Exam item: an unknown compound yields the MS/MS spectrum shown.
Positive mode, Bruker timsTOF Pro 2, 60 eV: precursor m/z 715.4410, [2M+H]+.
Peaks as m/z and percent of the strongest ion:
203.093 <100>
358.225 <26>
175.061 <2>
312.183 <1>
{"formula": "C19H27N5O2", "groups": "amide, pyrrolidine, pyrazole", "smiles": "CCOC1CC2(CCN(C(=O)c3cn(CC)nc3-c3cnn(C)c3)C2)C1"}
